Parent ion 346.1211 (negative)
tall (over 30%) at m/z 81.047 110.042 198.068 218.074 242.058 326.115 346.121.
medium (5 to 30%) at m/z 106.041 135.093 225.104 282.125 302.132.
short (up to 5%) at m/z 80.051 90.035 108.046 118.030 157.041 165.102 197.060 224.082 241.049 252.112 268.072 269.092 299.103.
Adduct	[M-H]-
Neutral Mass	347.1281
Candidate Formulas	C11H26ClN3O5S (+0.6 ppm), C17H18FN3O4 (+0.7 ppm), C14H28Cl2FNOS (+9.0 ppm), C9H19F2N5O7 (+9.0 ppm), C14H22FN3O4S (-9.0 ppm); 74 CHNOPSFCl formulas within 10 ppm
Formula	C17H18FN3O4
Fragments	326.115 C17H16N3O4-, 218.074 C11H9FN3O-, 110.042 C6H5FN-
Smiles	C1COCCC1n1ncc(C(=O)Nc2cc(C(=O)O)ccc2F)c1C
Instrument	Bruker timsTOF Pro 2
Collision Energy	stepped 20/40/60 eV
Ccs	177.9
